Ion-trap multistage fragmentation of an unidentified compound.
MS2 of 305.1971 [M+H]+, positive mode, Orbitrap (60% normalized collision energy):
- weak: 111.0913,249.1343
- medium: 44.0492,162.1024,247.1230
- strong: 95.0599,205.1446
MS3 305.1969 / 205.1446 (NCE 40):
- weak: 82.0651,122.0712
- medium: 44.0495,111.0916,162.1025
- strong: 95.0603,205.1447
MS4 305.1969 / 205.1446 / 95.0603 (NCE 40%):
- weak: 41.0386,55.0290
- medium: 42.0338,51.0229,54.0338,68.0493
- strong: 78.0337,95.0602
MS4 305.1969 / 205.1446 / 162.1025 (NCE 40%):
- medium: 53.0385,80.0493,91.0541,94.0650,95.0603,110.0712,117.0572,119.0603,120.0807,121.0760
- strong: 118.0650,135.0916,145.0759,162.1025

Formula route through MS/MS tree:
C16H25N4O2+, minus C5H8O2 gives C11H17N4+, minus C6H10N2 gives C5H7N2+
C16H25N4O2+, minus C5H8O2 gives C11H17N4+, minus C2H5N gives C9H12N3+
- MolecularFormula: C16H24N4O2
- Structure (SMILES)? c1c(C)ncnc1N1CC2CN(C(=O)OC(C)(C)C)CC2C1
